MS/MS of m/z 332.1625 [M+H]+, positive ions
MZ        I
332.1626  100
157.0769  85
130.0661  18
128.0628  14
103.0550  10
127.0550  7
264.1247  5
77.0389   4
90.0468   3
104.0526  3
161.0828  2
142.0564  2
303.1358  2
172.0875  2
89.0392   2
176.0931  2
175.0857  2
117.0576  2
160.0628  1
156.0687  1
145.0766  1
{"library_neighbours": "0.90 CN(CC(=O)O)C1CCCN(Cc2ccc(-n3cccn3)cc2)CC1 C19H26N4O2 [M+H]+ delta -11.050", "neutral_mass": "331.1545", "formula": "C18H17N7", "diagnostic_ions": "77.0389 = phenyl", "smiles": "c1cnn(-c2ccc(CNc3ccc4nnc(C5CC5)n4n3)cc2)c1", "instrument": "Bruker timsTOF Pro 2", "collision_energy": "20/40/60 eV combined", "ccs": "185.1"}
